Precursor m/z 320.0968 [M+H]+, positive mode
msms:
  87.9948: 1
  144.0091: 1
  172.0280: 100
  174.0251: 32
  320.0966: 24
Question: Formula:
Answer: C16H15ClFN3O
Question: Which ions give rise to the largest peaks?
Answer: 172.0280 C6H7ClN3O+
Question: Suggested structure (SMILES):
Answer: Cn1ncc(N2CC=C(c3ccc(F)cc3)CC2)c(Cl)c1=O
Question: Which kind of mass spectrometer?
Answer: Bruker timsTOF Pro 2
Question: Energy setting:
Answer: 20/40/60 eV combined
Question: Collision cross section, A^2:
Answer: 172.3
